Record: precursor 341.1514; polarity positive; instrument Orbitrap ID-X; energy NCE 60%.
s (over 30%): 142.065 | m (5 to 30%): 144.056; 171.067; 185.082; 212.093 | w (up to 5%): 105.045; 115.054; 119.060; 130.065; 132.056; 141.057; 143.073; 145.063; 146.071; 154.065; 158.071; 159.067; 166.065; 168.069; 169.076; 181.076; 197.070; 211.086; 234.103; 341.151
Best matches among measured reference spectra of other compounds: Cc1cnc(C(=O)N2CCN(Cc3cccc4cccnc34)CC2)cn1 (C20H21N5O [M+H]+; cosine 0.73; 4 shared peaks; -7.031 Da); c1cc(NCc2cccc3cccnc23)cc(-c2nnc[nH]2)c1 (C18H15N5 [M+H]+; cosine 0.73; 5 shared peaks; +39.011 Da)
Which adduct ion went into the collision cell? [M+H]+
Neutral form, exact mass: 340.1436
Formula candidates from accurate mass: C9H21FN8O3S (0.0 ppm), C20H16N6 (+1.4 ppm), C10H25N6O3PS (-1.5 ppm), C17H17FN6O (-2.0 ppm), C13H26Cl2N4O2 (+2.5 ppm); 29 CHNOPSFCl formulas within 5 ppm
So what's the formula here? C20H16N6
Identify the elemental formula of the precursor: C20H17N6+
Annotated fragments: 212.093 C11H10N5+; 211.086 C11H9N5+; 197.070 C10H7N5+; 143.073 C10H9N+; 142.065 C10H8N+
Can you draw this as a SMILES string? Cn1cc(-c2ccc3ncc(Cc4ccc5ncccc5c4)n3n2)cn1
State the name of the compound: NVP-BVU972
